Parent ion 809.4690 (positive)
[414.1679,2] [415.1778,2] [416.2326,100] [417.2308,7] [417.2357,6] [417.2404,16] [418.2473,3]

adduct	[2M+Na]+
formula	C24H31N3O2
instrument	Bruker timsTOF Pro 2
collision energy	20 eV
